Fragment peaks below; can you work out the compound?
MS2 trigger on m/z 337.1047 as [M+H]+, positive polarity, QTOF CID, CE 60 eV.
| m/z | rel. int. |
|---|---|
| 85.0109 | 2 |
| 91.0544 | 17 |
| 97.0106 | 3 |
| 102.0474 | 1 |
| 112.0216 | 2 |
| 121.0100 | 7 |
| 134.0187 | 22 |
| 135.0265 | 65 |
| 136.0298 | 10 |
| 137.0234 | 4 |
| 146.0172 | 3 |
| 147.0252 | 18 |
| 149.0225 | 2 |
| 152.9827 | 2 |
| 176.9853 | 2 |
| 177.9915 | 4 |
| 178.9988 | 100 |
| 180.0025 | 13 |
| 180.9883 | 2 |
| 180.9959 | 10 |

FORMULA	C16H20N2O2S2
SMILES	O=C(NCCC1CCCO1)NC(c1cccs1)c1cccs1
